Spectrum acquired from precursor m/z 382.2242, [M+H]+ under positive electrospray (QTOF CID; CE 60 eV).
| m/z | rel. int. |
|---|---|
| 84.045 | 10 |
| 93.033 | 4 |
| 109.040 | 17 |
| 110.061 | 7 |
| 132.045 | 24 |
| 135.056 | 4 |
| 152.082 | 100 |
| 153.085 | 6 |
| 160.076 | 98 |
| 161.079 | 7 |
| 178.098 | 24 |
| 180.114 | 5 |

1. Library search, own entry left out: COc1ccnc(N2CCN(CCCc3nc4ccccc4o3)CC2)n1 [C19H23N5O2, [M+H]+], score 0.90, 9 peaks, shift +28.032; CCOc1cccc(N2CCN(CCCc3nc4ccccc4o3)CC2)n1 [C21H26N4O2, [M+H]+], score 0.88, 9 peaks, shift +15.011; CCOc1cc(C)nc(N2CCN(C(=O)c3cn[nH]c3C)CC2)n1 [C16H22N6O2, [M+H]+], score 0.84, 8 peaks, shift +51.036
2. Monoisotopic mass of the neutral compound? 381.2165
3. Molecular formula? C21H27N5O2
4. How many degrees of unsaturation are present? 11
5. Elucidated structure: CCOc1cc(C)nc(N2CCN(CCCc3nc4ccccc4o3)CC2)n1
